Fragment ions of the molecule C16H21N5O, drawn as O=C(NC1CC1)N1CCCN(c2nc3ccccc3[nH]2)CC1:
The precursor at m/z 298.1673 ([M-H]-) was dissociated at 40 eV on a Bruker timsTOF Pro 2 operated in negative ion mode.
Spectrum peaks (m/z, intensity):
Mz:131.047 relInt:3, Mz:132.057 relInt:41, Mz:146.071 relInt:11, Mz:158.073 relInt:16, Mz:215.130 relInt:100, Mz:216.138 relInt:8.
